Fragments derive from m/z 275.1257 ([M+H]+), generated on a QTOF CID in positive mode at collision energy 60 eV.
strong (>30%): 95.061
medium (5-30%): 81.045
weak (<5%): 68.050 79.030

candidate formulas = C12H14N6O2 (+2.2 ppm), C11H18F4O3 (-2.9 ppm), C10H19N4O3P (-3.8 ppm), C7H15ClN10 (+5.3 ppm), C8H20ClFN4O3 (-8.7 ppm); 23 CHNOPSFCl formulas within 10 ppm
formula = C12H14N6O2
smiles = Cn1nccc1Cn1cnc2c1c(=O)n(C)c(=O)n2C
name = 1,3-dimethyl-7-[(1-methyl-1H-pyrazol-5-yl)methyl]-2,3,6,7-tetrahydro-1H-purine-2,6-dione
